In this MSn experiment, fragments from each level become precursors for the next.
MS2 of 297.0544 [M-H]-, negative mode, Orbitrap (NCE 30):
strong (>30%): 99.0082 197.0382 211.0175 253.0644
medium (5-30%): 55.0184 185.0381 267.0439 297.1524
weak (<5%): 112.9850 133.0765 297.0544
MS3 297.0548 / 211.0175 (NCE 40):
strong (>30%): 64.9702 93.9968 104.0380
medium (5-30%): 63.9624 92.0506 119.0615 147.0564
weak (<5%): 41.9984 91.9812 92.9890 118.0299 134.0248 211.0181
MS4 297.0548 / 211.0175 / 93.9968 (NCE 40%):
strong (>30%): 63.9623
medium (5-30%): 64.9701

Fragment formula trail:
C12H13N2O5S-, minus C4H6O2 gives C8H7N2O3S-, minus C7H3NO gives CH4NO2S-
1. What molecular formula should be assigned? C12H14N2O5S
2. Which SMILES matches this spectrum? CNS(=O)(=O)c1ccc(N2CC(C(=O)O)CC2=O)cc1
